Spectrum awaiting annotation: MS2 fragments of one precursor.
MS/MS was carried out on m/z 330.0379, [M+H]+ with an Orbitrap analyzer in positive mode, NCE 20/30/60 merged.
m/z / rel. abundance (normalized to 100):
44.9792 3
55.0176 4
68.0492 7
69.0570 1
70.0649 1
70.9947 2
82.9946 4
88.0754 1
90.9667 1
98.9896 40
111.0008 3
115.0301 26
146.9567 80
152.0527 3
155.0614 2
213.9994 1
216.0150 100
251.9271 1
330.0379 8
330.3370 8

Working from [M+H]+: M = 330.0379 - 1.0073 = 329.0306 Da.
Formula: C12H12FN3O3S2, +0.6 ppm, RDBE 8 (one of 50 candidates at 5 ppm).
Sub-formulas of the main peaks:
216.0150 C8H10NO2S2+, loss of C4H3FN2O
146.9567 C4H3O2S2+, loss of C8H10FN3O
115.0301 C4H4FN2O+, loss of C8H9NO2S2
68.0492 C4H6N+, loss of C8H7FN2O3S2
55.0176 C3H3O+, loss of C9H10FN3O2S2
Here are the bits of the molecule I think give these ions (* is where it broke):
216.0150 *C1CCN(S(=O)(=O)c2cccs2)C1
146.9567 *S(=O)(=O)c1cccs1
115.0301 *Oc1ncc(F)cn1
68.0492 *C1CCN(*)C1
Answer: C12H12FN3O3S2, O=S(=O)(c1cccs1)N1CCC(Oc2ncc(F)cn2)C1
